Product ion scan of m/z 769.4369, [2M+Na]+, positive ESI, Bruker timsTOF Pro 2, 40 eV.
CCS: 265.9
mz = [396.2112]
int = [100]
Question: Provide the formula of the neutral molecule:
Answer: C18H27N7O2
